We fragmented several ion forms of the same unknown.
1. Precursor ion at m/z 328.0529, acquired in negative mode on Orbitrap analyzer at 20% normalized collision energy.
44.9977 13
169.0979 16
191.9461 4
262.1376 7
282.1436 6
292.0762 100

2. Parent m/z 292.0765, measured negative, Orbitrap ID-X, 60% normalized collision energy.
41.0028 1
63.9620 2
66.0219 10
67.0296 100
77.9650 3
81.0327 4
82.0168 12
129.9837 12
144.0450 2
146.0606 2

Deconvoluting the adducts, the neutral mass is 293.0835 from 328.0529 as [M+Cl]-; 293.0838 from 292.0765 as [M-H]-.
Question: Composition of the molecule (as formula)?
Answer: C13H15N3O3S
Question: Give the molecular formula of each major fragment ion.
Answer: from the [M-H]- precursor, 129.9837 C3H2N2O2S-, 77.9650 NO2S-, 67.0296 C3H3N2-, 66.0219 C3H2N2-
Question: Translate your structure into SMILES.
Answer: COc1cccc2c1CCC2NS(=O)(=O)c1cn[nH]c1
